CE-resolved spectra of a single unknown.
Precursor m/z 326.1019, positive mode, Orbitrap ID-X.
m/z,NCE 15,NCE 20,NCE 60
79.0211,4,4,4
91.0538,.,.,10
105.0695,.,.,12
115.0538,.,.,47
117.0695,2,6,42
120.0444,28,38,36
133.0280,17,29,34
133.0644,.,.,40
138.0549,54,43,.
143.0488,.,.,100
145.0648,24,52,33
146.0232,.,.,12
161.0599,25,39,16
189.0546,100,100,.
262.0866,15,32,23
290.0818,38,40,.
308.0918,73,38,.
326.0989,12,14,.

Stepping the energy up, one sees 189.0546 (C11H9O3+) lose its lead to 143.0488 (C10H7O+).
1. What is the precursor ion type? [M+H]+
2. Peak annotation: 308.0918 C18H14NO4+, 290.0818 C18H12NO3+, 262.0866 C17H12NO2+, 189.0546 C11H9O3+, 161.0599 C10H9O2+, 146.0232 C8H4NO2+, 145.0648 C10H9O+, 143.0488 C10H7O+
3. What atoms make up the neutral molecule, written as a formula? C18H15NO5
4. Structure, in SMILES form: CC1(C(=O)Nc2ccccc2C(=O)O)Cc2ccccc2C(=O)O1
